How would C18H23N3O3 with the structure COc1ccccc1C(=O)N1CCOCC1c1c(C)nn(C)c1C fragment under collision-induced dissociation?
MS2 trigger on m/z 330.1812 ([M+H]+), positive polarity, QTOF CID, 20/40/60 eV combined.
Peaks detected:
over 30%: 135.0447 [C8H7O2+]. 5 to 30%: 77.0395 [C6H5+]; 134.0607 [C8H8NO+]; 153.1030 [C8H13N2O+]; 178.0868 [C10H12NO2+]; 330.1822 [C18H24N3O3+]. up to 5%: 107.0499 [C7H7O+]; 220.0975 [C12H14NO3+].
CCS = 178.8
